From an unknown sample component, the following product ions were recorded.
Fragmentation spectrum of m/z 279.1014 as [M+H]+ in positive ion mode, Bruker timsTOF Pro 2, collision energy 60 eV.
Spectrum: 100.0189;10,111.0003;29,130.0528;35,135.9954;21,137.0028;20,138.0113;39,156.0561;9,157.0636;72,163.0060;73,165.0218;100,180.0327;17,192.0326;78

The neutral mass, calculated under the [M+H]+ assumption, is 279.1014 - 1.0073 = 278.0941 Da.
Formula: C13H15ClN4O, +2.5 ppm, RDBE 8 (one of 35 candidates at 10 ppm).
Fragment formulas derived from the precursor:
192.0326 C9H7ClN3+, loss of C4H9NO
180.0327 C8H7ClN3+, loss of C5H9NO
165.0218 C8H6ClN2+, loss of C5H10N2O
163.0060 C8H4ClN2+, loss of C5H12N2O
156.0561 C9H6N3+, loss of C4H10ClNO
130.0528 C8H6N2+, loss of C5H10ClN2O
Bond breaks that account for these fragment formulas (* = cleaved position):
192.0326 *CNc1ncnc2cc(Cl)ccc12
180.0327 *Nc1ncnc2cc(Cl)ccc12
165.0218 *c1ncnc2cc(Cl)ccc12
163.0060 *c1ncnc2cc(Cl)ccc12
Confirmed: CC(C)(CNc1ncnc2cc(Cl)ccc12)C(N)=O (C13H15ClN4O).
